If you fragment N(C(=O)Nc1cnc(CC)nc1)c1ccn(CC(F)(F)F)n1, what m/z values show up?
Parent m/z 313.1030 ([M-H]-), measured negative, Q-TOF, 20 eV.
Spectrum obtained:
large (over 30%): [122.0716 [C6H8N3-]]
medium (5 to 30%): [164.0438 [C5H5F3N3-] / 170.0171 [C6H2F2N3O-] / 190.0232 [C6H3F3N3O-]]
small (up to 5%): [107.0493 / 313.1035 [C12H12F3N6O-]]
Collision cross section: 173.6
